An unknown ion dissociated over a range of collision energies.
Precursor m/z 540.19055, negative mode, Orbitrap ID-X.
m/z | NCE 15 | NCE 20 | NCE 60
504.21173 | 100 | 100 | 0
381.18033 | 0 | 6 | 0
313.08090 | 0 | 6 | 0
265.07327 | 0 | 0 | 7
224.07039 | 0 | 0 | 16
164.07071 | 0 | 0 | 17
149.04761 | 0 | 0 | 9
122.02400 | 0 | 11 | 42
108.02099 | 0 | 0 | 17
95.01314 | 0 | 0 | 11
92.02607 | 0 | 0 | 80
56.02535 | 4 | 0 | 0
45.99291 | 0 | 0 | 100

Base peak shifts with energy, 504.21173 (C28H30N3O6-) first, then 45.99291 (NO2-) at the top of the ramp.
What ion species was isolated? [M+Cl]-
Which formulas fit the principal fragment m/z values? 504.21173 C28H30N3O6-, 45.99291 NO2-
Anyone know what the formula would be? C28H31N3O6
Which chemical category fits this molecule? Organoheterocyclic compounds > Piperidines > Benzylpiperidines
Compound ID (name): Benidipine
Please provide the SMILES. C1C(OC(=O)C2=C(C)NC(C)=C(C(=O)OC)C2c2cccc([N+](=O)[O-])c2)CCCN1Cc1ccccc1
